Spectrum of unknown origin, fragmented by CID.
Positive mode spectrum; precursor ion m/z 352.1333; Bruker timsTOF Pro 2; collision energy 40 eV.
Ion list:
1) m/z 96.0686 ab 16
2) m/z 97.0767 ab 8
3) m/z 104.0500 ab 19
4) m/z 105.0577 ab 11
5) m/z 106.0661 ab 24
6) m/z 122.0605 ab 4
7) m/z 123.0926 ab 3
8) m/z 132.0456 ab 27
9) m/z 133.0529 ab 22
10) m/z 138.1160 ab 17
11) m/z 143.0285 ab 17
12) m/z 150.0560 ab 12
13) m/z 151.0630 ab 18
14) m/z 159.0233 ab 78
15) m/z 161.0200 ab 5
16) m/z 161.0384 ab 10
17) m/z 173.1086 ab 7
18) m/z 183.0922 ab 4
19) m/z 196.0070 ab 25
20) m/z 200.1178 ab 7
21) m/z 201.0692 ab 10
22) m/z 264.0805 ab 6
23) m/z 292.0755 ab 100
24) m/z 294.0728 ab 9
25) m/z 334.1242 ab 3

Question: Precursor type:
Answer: [M+H]+
Question: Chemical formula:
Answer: C16H21N3O4S
Question: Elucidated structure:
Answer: Cc1ccc(NS(=O)(=O)c2c(C)nn(C(C)C)c2C)cc1C(=O)O
